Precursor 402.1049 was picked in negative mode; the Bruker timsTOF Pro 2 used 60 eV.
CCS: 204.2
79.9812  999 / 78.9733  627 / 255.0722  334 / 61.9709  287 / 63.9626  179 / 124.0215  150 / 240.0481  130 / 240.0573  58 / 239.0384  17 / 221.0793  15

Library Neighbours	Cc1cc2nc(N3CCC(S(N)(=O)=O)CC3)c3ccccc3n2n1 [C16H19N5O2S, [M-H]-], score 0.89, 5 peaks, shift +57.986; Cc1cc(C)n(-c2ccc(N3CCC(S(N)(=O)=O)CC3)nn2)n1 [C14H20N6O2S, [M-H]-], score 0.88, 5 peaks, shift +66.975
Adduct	[M-H]-
Formula	C18H21N5O2S2
Fragments	255.0722 C13H11N4S-; 79.9812 H2NO2S-; 78.9733 HNO2S-; 63.9626 O2S-; 61.9709 NOS-
Smiles	Cc1sc2nc(-c3cccnc3)nc(N3CCC(S(N)(=O)=O)CC3)c2c1C
